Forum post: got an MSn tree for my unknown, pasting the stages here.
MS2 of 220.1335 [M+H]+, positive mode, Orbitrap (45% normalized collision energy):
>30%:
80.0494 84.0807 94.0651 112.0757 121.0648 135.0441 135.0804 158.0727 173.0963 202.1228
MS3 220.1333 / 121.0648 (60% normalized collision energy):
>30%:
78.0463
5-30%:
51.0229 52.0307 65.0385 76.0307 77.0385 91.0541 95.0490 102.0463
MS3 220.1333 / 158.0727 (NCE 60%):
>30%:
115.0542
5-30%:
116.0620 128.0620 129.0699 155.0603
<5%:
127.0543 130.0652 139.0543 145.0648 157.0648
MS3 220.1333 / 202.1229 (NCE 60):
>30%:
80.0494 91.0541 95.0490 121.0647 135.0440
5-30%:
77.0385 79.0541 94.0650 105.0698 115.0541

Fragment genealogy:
C13H18NO2+, minus C5H9NO gives C8H9O+
C13H18NO2+, minus C2H8NO gives C11H10O+
C13H18NO2+, minus H2O gives C13H16NO+
1. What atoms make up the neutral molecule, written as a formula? C13H17NO2
2. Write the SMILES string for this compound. COc1ccc(C(=O)C2CCNCC2)cc1
